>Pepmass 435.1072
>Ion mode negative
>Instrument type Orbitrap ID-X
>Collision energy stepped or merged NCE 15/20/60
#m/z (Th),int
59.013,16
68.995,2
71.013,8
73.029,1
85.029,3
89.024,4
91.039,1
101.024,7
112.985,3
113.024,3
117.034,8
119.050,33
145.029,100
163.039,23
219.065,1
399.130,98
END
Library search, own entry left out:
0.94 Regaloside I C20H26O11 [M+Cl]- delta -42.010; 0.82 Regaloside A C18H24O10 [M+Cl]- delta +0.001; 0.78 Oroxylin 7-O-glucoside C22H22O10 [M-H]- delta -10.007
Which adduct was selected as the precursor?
[M+Cl]-
Formula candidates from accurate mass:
C21H27Cl2FO2 (+1.5 ppm), C20H27ClFO3P (+1.9 ppm), C18H24O10 (+2.1 ppm); 75 CHNOPSFCl formulas within 5 ppm
Formula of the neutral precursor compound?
C18H24O10
Precursor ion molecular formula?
C18H24ClO10-
So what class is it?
Glycerolipids
SMILES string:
O=C(C=Cc1ccc(O)cc1)OC(CO)COC1OC(CO)C(O)C(O)C1O
Name:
Regaloside H
Exam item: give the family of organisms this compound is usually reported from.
Liliaceae
